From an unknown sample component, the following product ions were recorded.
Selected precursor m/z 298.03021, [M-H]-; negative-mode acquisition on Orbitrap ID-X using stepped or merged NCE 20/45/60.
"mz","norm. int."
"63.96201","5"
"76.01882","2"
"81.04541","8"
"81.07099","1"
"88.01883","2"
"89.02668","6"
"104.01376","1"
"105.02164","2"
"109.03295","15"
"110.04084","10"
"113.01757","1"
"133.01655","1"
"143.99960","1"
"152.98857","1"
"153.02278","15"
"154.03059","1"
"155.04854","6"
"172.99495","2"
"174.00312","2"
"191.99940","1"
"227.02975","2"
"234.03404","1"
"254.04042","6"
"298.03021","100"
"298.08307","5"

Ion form [M-H]-; neutral M computed as 298.03021 + 1.0073 = 299.0375.
30 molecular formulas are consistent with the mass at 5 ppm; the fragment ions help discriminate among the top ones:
C11H10FN3O4S -0.4 ppm, 100%
C7H15ClN5O2PS +0.8 ppm, 100%
C10H8F2N5O2P -2.9 ppm, 87%
Equal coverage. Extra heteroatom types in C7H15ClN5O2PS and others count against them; C11H10FN3O4S stands (-0.4 ppm, RDBE 8).
Given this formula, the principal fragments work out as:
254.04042 C10H9FN3O2S-, loss of carbon dioxide (CO2)
110.04084 C6H5FN-, loss of C5H4N2O4S
89.02668 C6H3N-, loss of C5H6FN2O4S
81.04541 C4H5N2-, loss of C7H4FNO4S
63.96201 O2S-, loss of C11H9FN3O2
Q: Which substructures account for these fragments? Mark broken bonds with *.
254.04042 *c1ccc(NS(=O)(=O)c2cnn(C)c2)c(F)c1
110.04084 *Nc1ccc(*)cc1F
81.04541 *c1cnn(C)c1
Assigned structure Cn1cc(S(=O)(=O)Nc2ccc(C(=O)O)cc2F)cn1; molecular formula C11H10FN3O4S.
